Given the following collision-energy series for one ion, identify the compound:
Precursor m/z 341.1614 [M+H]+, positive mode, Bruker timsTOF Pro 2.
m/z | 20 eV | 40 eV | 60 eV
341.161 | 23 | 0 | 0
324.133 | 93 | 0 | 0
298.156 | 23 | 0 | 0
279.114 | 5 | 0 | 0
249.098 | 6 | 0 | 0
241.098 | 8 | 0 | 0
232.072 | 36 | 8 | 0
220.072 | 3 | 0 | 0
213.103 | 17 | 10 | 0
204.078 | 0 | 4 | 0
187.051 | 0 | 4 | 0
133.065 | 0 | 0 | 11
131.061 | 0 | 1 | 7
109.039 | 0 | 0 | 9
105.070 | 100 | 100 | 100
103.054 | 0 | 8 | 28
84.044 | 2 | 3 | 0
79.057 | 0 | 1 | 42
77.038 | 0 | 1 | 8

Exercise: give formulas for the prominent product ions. 324.133 C18H18N3O3+; 298.156 C17H20N3O2+; 232.072 C11H10N3O3+; 213.103 C13H13N2O+; 133.065 C9H9O+; 105.070 C8H9+; 103.054 C8H7+
Predicted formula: C18H20N4O3
Structural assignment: Cc1ccc(CN2C(=O)CCC2C(=O)Nc2c[nH]c(C(N)=O)c2)cc1
